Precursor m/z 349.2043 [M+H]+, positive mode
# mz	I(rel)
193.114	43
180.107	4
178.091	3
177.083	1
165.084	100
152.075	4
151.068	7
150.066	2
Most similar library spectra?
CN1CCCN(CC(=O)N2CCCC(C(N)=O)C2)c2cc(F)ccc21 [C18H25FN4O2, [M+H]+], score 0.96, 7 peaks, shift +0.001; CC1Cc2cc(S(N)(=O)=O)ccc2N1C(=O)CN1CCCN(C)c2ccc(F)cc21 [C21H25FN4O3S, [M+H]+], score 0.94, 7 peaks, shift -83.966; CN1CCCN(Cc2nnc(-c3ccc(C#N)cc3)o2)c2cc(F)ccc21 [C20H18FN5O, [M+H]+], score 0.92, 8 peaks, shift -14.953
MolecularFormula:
C18H25FN4O2
Elemental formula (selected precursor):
C18H26FN4O2+
Translate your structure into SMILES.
C1CCNC(=O)C(NC(=O)CN2CCCN(C)c3ccc(F)cc32)C1
Instrument:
Bruker timsTOF Pro 2
Energy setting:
40 eV
Collision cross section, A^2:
185.3
